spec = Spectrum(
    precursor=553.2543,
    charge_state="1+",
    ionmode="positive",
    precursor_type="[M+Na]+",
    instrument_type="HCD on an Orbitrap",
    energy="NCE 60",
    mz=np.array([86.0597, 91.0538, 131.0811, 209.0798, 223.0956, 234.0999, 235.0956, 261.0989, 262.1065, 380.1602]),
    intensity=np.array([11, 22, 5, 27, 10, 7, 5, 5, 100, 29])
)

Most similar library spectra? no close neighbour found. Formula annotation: C30H30N10. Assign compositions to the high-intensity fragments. 380.1602 C20H19N7Na+, 209.0798 C10H10N4Na+, 91.0538 C7H7+. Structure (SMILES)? C(c1cn(Cc2ccccc2)nn1)N(Cc1cn(Cc2ccccc2)nn1)Cc1cn(Cc2ccccc2)nn1.
